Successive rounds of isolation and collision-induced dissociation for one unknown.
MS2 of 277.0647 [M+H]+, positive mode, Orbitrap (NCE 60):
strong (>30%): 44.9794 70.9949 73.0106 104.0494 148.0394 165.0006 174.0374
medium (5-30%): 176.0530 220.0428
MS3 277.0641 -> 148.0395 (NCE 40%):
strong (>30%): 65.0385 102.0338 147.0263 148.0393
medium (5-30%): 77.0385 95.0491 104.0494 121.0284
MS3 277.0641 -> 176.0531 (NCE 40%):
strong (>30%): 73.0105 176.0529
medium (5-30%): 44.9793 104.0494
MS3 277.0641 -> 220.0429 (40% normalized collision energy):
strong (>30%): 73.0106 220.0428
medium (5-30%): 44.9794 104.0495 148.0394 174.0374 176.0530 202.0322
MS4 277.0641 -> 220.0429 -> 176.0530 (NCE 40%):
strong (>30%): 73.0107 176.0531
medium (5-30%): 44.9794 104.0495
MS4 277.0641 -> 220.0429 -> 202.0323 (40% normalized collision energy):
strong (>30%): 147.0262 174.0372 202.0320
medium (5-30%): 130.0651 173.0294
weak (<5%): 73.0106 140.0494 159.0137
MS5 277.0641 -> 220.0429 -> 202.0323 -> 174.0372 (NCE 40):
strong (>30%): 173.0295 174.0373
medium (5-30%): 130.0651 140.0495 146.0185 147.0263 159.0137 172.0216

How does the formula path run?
C13H13N2O3S+ -(C3H3NO3)-> C10H10NS+
C13H13N2O3S+ -(C2H3NO)-> C11H10NO2S+ -(CO2)-> C10H10NS+
C13H13N2O3S+ -(C2H3NO)-> C11H10NO2S+ -(H2O)-> C11H8NOS+ -(CO)-> C10H8NS+
- Which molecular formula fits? C13H12N2O3S
- SMILES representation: CNC(=O)c1sc(-c2cccc(C(=O)O)c2)nc1C
